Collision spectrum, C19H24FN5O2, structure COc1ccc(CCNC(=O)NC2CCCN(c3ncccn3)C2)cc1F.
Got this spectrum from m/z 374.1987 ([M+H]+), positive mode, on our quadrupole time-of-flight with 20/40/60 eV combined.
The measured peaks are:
    79.030/0.03
    108.056/0.19
    134.072/0.45 [C7H8N3+]
    138.048/0.02
    153.072/0.09 [C9H10FO+]
    162.103/1.00
    179.130/0.19 [C9H15N4+]
    205.109/1.00
    374.199/0.16 [C19H25FN5O2+]
